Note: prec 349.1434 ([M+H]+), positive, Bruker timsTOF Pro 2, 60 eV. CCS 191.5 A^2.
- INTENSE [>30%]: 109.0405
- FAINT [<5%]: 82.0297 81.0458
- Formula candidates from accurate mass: C14H22ClFN4O3 (-0.9 ppm), C17H21ClN4O2 (+2.4 ppm), C10H18ClFN10O (+6.8 ppm), C12H23F3N2O4S (+8.8 ppm); 81 CHNOPSFCl formulas within 10 ppm
- Which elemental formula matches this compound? C17H21ClN4O2
- Structure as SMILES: Cn1cc(C(=O)N2CCN(CCOc3ccc(Cl)cc3)CC2)cn1
